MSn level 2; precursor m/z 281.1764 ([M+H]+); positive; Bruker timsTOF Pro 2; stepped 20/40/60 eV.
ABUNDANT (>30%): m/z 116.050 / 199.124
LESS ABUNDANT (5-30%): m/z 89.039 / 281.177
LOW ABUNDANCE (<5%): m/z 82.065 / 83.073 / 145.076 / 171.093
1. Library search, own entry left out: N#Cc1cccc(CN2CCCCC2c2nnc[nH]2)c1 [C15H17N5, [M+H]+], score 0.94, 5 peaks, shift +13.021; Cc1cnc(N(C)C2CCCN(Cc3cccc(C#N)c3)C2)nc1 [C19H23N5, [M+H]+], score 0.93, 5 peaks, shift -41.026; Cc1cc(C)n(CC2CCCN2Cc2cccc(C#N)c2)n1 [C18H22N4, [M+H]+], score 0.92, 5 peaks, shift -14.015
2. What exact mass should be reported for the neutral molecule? 280.1688
3. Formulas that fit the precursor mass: C17H20N4 (+1.2 ppm), C16H24O4 (+5.9 ppm), C13H28O4S (-6.1 ppm), C13H26ClFN2O (-9.4 ppm); 15 CHNOPSFCl formulas within 10 ppm
4. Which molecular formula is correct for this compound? C17H20N4
5. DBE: 10
6. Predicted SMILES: Cc1cnn(CC2CCCN2Cc2ccccc2C#N)c1
